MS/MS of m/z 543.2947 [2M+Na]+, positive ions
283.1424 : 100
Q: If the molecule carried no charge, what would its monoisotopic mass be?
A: 260.1525
Q: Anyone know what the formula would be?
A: C15H20N2O2
Q: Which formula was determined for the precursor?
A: C30H40N4NaO4+
Q: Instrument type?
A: Bruker timsTOF Pro 2
Q: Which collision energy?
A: 20/40/60 eV combined
Q: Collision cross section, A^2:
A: 228.7
